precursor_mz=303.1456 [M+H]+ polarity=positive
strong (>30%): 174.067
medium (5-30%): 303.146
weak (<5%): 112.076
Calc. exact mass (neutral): 302.1379
Which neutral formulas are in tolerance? C15H18N4O3 (+1.4 ppm), C10H21F3N4OS (-1.6 ppm), C13H23N2O4P (-4.0 ppm); 33 CHNOPSFCl formulas within 10 ppm
Identify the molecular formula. C15H18N4O3
Which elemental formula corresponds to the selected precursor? C15H19N4O3+
Annotate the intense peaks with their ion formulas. 174.067 C9H8N3O+
Any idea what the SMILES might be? Cn1ncc(C(=O)N2CCC(C(=O)O)CC2)c1-n1cccc1
MS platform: Bruker timsTOF Pro 2
Which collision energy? 20 eV
CCS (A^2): 167.6
